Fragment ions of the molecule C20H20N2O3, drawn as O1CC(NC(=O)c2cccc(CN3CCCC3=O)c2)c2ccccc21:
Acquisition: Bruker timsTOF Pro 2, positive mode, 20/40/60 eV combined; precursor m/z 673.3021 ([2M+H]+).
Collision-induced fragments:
Abundant: 202.087	219.113
Less abundant: 119.050	337.155
